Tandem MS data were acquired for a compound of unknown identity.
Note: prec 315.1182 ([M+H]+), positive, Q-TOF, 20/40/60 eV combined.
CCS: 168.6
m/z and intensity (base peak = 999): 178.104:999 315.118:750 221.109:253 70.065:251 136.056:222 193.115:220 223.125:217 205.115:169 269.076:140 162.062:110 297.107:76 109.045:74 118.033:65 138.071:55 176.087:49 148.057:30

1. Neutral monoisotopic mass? 314.1100
2. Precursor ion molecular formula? C14H20FN2O3S+
3. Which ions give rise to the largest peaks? 269.076 C12H14FN2O2S+, 223.125 C12H19N2S+, 221.109 C12H14FN2O+, 205.115 C12H14FN2+, 193.115 C11H14FN2+, 178.104 C11H13FN+, 136.056 C8H7FN+, 70.065 C4H8N+
4. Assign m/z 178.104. C11H13FN+
5. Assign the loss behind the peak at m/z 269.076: C2H6O
6. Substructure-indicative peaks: 109.045 = fluorobenzyl
7. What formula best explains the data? C14H19FN2O3S
8. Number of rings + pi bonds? 6
9. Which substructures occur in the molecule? lactam; sulfonamide; benzene ring; aryl fluoride
10. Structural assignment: CCS(=O)(=O)NC1CCCN(c2cc(C)ccc2F)C1=O
